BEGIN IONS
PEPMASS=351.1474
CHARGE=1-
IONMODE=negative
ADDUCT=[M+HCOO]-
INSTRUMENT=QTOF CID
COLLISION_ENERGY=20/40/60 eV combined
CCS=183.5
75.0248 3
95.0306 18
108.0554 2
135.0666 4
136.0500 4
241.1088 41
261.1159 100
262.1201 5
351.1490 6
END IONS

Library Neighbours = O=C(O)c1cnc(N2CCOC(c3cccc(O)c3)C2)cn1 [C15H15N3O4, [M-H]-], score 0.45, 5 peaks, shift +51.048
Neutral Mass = 306.1492
Candidate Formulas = C15H19FN4O2 (0.0 ppm), C15H28ClO2P (-7.7 ppm), C17H22O5 (+8.1 ppm); 27 CHNOPSFCl formulas within 10 ppm
Formula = C15H19FN4O2
Fragments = 261.1159 C13H14FN4O-, 241.1088 C13H13N4O-, 136.0500 C6H6N3O-, 95.0306 C6H4F-
Smiles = CC(O)C(NC(=O)NCc1cnn(C)c1)c1ccccc1F
